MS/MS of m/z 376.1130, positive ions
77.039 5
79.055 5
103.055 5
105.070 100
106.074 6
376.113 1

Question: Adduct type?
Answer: [M+H]+
Question: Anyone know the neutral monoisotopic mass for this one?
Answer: 375.1053
Question: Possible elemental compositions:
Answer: C18H18FN3O3S (+1.2 ppm), C20H19ClFNO3 (+5.3 ppm), C16H17F4N3OS (+7.7 ppm), C22H18NO3P (+8.8 ppm); 118 CHNOPSFCl formulas within 10 ppm
Question: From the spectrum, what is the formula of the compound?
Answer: C18H18FN3O3S
Question: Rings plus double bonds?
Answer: 11
Question: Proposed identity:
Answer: 4-fluoro-3-methoxy-N-{1-[(4-methylphenyl)methyl]-1H-pyrazol-5-yl}benzene-1-sulfonamide
Question: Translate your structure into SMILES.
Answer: COc1cc(S(=O)(=O)Nc2ccnn2Cc2ccc(C)cc2)ccc1F
Question: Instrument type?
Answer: Bruker timsTOF Pro 2
Question: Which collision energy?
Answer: 20/40/60 eV combined
Question: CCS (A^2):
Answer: 186.9
